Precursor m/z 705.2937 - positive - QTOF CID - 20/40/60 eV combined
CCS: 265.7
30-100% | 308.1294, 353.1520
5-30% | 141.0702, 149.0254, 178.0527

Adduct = [2M+H]+
Formula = C20H20N2O4
Groups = carboxylic acid; amide; benzene ring; piperidine
Smiles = C(=O)(c1ccc(C(=O)O)cc1)N1CCC(C(N)=O)(c2ccccc2)CC1
